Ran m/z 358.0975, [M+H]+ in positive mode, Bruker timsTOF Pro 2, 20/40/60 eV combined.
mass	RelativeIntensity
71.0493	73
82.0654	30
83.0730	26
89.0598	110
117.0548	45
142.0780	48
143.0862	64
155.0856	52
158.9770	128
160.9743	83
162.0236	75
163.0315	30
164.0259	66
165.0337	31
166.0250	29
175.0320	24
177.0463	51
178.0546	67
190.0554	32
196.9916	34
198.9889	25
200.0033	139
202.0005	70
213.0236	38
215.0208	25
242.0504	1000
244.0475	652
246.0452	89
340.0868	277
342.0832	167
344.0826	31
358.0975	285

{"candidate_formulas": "C17H21Cl2NO3 (+1.0 ppm), C14H9F2N9O (+1.2 ppm), C15H17ClFN3O4 (+3.0 ppm); 102 CHNOPSFCl formulas within 10 ppm", "formula": "C17H21Cl2NO3", "precursor_ion": "C17H22Cl2NO3+", "fragments": "340.0868 C17H20Cl2NO2+; 242.0504 C12H14Cl2N+; 89.0598 C4H9O2+", "smiles": "CC(CO)(CO)C(=O)N1CCC(=Cc2cc(Cl)ccc2Cl)CC1"}
